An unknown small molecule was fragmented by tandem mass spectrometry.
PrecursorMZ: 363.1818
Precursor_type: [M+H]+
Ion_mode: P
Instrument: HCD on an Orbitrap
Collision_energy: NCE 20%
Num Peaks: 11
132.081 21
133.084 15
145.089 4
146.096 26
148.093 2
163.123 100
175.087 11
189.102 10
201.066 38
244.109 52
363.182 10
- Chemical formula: C21H22N4O2
- Which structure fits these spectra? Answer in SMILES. Cn1c(=O)ccc2ccc(NC(=O)NCCN3CCc4ccccc43)cc21
